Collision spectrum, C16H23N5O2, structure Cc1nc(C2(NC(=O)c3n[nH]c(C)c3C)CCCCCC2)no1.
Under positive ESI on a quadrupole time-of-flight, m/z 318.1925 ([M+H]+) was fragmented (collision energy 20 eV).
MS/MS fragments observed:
m/z 95.0862 <3>, 112.1125 <4>, 123.0557 <86>, 137.1080 <39>, 140.0822 <100>, 179.1185 <20>, 234.1613 <25>, 276.1829 <2>, 318.1930 <7>
Collision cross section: 175.5
